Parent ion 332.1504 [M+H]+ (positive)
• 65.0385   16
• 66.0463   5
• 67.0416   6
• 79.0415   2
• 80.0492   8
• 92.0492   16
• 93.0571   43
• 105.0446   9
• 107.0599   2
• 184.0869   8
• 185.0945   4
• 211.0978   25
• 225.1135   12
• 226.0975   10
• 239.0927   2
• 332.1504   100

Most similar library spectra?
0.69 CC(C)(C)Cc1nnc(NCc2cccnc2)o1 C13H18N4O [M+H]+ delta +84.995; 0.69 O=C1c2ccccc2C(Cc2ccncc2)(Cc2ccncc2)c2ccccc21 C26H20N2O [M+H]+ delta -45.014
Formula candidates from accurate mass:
C19H17N5O (-0.6 ppm), C11H27ClN3O4P (+1.1 ppm), C8H20ClF2N9O (-4.9 ppm); 22 CHNOPSFCl formulas within 5 ppm
What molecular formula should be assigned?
C19H17N5O
Proposed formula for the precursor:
C19H18N5O+
Annotate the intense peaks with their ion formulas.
226.0975 C13H12N3O+; 225.1135 C13H13N4+; 211.0978 C12H11N4+; 93.0571 C6H7N+; 92.0492 C6H6N+
Enter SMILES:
n1c(-c2cccnc2)nc2c(c1C)CCC(=O)N2Cc1ccncc1
Identified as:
4-METHYL-2-(PYRIDIN-3-YL)-8-[(PYRIDIN-4-YL)METHYL]-5H,6H,7H,8H-PYRIDO[2,3-D]PYRIMIDIN-7-ONE
Instrument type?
Orbitrap ID-X, MSn scans merged into one pseudo-MS2
Collision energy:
merged NCE 20/40/60
